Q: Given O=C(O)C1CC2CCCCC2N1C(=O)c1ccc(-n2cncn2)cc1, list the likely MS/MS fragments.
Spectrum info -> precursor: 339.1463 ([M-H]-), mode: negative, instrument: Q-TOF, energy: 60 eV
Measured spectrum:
-----
(68.025, 46) C2H2N3-
(117.046, 7)
(143.049, 25)
(144.057, 100) C8H6N3-
(145.040, 8)
(211.063, 5) C11H7N4O-
(238.135, 11)
(266.130, 18) C16H16N3O-
-----
